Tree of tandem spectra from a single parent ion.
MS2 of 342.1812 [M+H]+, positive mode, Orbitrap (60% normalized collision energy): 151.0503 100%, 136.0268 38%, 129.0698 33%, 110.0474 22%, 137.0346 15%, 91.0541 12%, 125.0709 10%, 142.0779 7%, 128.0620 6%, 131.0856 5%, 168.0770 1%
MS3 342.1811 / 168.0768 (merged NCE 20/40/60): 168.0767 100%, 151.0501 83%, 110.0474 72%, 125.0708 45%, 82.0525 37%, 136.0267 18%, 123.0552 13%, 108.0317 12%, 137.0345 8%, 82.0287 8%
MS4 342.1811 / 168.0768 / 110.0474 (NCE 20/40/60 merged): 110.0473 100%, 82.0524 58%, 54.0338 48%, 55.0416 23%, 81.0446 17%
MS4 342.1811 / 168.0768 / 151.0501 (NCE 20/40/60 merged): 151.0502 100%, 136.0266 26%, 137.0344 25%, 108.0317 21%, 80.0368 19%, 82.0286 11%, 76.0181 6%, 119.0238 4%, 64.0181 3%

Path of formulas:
C19H24N3O3+, minus C12H14O gives C7H10N3O2+, minus C2H4NO gives C5H6N2O+
C19H24N3O3+, minus C12H14O gives C7H10N3O2+, minus H3N gives C7H7N2O2+
1. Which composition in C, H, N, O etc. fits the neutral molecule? C19H23N3O3
2. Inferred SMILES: COc1ccc(NC(=O)NC(CC2CCOC2)c2ccccc2)cn1
